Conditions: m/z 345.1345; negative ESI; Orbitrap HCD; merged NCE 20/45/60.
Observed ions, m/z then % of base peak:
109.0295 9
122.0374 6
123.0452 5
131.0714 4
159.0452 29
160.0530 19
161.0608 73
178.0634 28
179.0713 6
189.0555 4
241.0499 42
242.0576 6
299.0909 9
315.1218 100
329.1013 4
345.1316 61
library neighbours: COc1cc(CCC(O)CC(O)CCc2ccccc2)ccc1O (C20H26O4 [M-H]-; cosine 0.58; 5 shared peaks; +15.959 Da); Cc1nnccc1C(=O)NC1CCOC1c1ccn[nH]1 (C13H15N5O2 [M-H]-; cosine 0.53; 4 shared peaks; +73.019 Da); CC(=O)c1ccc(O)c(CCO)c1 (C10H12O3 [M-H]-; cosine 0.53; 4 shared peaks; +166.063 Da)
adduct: [M-H]-
formula: C19H22O6
fragments: 299.0909 C17H15O5-; 179.0713 C10H11O3-; 178.0634 C10H10O3-; 161.0608 C10H9O2-; 160.0530 C10H8O2-; 159.0452 C10H7O2-; 122.0374 C7H6O2-; 109.0295 C6H5O2-
smiles: COc1cc(CC2COC(c3ccc(O)c(O)c3)C2CO)ccc1O
name: Taxiresinol
main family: Taxaceae
